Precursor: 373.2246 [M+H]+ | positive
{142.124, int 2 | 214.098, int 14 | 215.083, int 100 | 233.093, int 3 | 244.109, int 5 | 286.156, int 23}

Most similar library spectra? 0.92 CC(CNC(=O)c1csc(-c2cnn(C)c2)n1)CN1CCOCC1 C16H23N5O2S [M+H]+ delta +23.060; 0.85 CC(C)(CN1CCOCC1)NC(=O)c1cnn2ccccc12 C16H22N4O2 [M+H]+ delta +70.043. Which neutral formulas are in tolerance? C17H29FN4O4 (+0.1 ppm), C20H28N4O3 (+3.2 ppm), C16H32F3N2O2P (+5.3 ppm), C17H34F2O4S (+7.4 ppm); 48 CHNOPSFCl formulas within 10 ppm. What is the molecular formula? C20H28N4O3. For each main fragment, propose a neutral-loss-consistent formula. 286.156 C16H20N3O2+; 244.109 C13H14N3O2+; 215.083 C12H11N2O2+; 214.098 C12H12N3O+. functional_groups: amide, methoxy, tertiary amine, benzene ring, morpholine, imidazole. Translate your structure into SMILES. c1cc(OC)cc(-c2nc(C(=O)NCC(C)CN3CCOCC3)c(C)[nH]2)c1. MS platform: Bruker timsTOF Pro 2. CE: 40 eV. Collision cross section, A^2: 197.5.
